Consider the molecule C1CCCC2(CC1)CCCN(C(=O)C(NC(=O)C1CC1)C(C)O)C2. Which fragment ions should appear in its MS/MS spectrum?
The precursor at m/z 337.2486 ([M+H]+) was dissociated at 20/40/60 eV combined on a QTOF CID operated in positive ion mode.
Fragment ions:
69.0337 ... 7 (C4H5O+)
74.0603 ... 3 (C3H8NO+)
81.0700 ... 2 (C6H9+)
95.0858 ... 6 (C7H11+)
109.1015 ... 5 (C8H13+)
142.0870 ... 11 (C7H12NO2+)
168.1756 ... 100 (C11H22N+)
170.0819 ... 8 (C8H12NO3+)
Ion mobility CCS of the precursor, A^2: 183.7
